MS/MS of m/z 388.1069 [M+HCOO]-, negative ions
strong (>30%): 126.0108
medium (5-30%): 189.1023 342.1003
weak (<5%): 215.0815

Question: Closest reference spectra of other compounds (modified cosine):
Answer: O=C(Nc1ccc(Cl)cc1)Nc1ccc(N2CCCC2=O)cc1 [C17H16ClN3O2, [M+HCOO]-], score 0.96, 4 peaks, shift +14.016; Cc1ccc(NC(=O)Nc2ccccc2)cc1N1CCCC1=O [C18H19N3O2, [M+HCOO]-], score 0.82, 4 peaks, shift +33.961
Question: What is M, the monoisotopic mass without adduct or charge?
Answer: 343.1088
Question: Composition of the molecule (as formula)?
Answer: C18H18ClN3O2
Question: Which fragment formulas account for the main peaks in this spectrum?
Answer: 342.1003 C18H17ClN3O2-
Question: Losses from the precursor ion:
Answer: CH2O2 (formic acid from the adduct) to 342.1003
Question: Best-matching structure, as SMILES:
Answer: O=C(Nc1cccc(N2CCCCC2=O)c1)Nc1ccccc1Cl
Question: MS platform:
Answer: Orbitrap ID-X
Question: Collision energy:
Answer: 20% (normalized)
